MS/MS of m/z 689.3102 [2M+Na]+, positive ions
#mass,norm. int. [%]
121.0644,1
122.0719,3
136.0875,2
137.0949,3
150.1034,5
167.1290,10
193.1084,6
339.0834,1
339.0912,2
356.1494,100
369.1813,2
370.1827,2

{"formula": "C16H20FN5O2", "smiles": "CCCN1CCN(C(=O)Cn2ncn(C)c2=O)c2cc(F)ccc21", "instrument": "Bruker timsTOF Pro 2", "collision_energy": "60 eV", "ccs": "242.8"}
